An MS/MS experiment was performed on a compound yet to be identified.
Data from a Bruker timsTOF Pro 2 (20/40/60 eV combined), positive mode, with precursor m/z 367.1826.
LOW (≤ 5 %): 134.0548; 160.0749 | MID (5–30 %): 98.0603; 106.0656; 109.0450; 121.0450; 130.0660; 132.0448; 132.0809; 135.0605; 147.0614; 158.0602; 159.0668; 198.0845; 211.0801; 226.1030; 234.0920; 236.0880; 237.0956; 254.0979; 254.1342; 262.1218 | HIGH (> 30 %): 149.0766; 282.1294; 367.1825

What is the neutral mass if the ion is [M+H]+? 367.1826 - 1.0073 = 366.1753 Da.
Considering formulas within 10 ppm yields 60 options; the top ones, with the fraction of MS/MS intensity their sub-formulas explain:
C15H23FN8S +0.8 ppm, 89%
C13H25F2N6O2P +2.3 ppm, 86%
C22H23FN2O2 +2.6 ppm, 99%
Since C22H23FN2O2 explains more fragment intensity than any rival, it was chosen (+2.6 ppm, RDBE 12).
Subformula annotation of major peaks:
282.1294 C18H17FNO+, loss of C4H7NO
254.0979 C16H13FNO+, loss of C6H11NO
226.1030 C15H13FN+, loss of C7H11NO2
211.0801 C14H10FN+, loss of C8H14NO2
149.0766 C10H10F+, loss of C12H14N2O2
132.0448 C8H6NO+, loss of C14H18FNO
109.0450 C7H6F+, loss of C15H18N2O2; fluorobenzyl
Proposed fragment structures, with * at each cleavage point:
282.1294 *Cc1cccc(NC(=O)C2(c3cccc(F)c3)CCC2)c1
149.0766 *C1(c2cccc(F)c2)CCC1
132.0448 *Cc1cccc(NC(*)=O)c1
Verdict: O=C1CCCN1Cc1cccc(NC(=O)C2(c3cccc(F)c3)CCC2)c1 (formula C22H23FN2O2).
